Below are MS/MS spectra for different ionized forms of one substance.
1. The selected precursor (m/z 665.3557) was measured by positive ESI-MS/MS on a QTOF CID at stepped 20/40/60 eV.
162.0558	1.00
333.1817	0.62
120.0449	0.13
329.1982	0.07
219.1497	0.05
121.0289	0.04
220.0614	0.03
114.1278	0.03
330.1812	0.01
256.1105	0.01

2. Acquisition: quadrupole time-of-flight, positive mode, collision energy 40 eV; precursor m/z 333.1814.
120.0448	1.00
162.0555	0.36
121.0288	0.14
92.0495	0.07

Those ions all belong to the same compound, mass 332.1742 from 665.3557 as [2M+H]+; 332.1741 from 333.1814 as [M+H]+.
Formula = C18H24N2O4
Fragments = from the [2M+H]+ precursor, 333.1817 C18H25N2O4+; 219.1497 C13H19N2O+; 162.0558 C9H8NO2+; 121.0289 C7H5O2+; 120.0449 C7H6NO+
Smiles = CCC1CCCCN1C(=O)COC(=O)c1ccc(NC(C)=O)cc1
